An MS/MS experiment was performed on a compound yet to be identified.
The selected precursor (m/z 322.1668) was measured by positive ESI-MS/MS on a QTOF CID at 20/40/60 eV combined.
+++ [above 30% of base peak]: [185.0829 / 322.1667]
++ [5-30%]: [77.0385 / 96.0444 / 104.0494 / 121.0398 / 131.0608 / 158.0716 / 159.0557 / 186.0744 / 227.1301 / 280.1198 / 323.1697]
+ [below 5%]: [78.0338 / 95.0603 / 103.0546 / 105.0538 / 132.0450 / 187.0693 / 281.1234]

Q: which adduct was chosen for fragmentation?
[M+H]+
Molecular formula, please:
C18H19N5O
Give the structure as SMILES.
Cc1cc(C(=O)N(c2cccnc2)C(C)C)ccc1-n1cncn1
